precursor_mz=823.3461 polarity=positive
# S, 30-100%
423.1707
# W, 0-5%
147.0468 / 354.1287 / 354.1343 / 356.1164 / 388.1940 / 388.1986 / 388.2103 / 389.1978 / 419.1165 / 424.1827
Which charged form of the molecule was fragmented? [2M+Na]+. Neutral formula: C22H25FN2O4. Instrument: Bruker timsTOF Pro 2. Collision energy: 20/40/60 eV combined. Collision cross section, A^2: 277.1.
